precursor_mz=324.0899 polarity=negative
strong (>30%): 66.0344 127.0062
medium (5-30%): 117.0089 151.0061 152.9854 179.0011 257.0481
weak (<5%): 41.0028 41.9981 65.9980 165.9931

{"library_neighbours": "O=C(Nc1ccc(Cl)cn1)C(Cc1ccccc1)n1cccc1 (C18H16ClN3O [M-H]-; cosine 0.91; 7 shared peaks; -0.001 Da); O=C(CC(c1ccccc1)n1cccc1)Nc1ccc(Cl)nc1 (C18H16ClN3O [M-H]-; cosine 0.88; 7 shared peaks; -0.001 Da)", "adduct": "[M-H]-", "candidate_formulas": "C16H20FNOS2 (+0.4 ppm), C10H20ClN5O3S (-1.1 ppm), C8H14ClF2N9O (-1.9 ppm), C17H16N3O2P (-2.6 ppm), C18H16ClN3O (-3.1 ppm); 30 CHNOPSFCl formulas within 5 ppm", "formula": "C18H16ClN3O", "precursor_ion": "C18H15ClN3O-", "diagnostic_ions": "41.9981 = cyanate", "smiles": "C(c1ccccc1)C(C(=O)Nc1ccc(Cl)nc1)n1cccc1", "instrument": "Orbitrap ID-X", "collision_energy": "60% (normalized)"}
